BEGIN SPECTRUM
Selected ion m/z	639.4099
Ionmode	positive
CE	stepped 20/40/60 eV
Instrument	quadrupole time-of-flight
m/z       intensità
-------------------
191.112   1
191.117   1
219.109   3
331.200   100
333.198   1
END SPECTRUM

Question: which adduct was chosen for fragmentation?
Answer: [2M+Na]+
Question: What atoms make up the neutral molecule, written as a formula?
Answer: C17H28N2O3
Question: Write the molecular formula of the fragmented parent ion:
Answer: C34H56N4NaO6+
Question: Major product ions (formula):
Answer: 331.200 C17H28N2NaO3+
Question: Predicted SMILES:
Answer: O=C(C(O)C1CCCCC1)N1CCC(N2CCCC2=O)CC1
